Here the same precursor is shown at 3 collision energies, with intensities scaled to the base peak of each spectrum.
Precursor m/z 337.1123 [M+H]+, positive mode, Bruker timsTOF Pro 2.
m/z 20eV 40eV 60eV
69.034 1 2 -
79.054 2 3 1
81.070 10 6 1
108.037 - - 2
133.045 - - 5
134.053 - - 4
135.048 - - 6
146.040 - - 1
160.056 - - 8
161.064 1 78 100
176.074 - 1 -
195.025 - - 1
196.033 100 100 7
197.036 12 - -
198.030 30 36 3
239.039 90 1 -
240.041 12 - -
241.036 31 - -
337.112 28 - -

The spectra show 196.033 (C10H8ClFN+) as the strongest signal at low energy, with 161.064 (C10H8FN+) taking its place at high energy.
{"fragments": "239.039 C11H9ClFN2O+, 196.033 C10H8ClFN+, 161.064 C10H8FN+, 81.070 C6H9+", "formula": "C17H18ClFN2O2", "smiles": "C=CC1OCCC1C(=O)NCCc1c[nH]c2cc(F)c(Cl)cc12"}
